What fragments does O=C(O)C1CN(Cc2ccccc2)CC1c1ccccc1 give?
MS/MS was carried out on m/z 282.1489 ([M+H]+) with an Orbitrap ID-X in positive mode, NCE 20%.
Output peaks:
[282.149, 100] [264.139, 11] [190.086, 7] [172.076, 2] [91.054, 54]
